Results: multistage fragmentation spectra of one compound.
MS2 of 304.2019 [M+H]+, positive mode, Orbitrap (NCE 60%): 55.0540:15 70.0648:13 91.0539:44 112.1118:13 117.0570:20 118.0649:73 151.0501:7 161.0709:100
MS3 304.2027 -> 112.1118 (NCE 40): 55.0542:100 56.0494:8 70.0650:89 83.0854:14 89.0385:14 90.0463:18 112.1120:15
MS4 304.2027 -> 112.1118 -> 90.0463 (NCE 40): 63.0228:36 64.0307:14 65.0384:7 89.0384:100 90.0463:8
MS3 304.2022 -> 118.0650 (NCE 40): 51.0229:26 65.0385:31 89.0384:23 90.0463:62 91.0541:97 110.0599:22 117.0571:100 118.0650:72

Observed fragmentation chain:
C17H26N3O2+ -(C10H12N2O2)-> C7H14N+ -(H8N)-> C7H6+
C17H26N3O2+ -(C9H18N2O2)-> C8H8N+
{"formula": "C17H25N3O2", "smiles": "COC1CCN(C(=O)Nc2cccc(C3CC3)n2)CC1(C)C"}
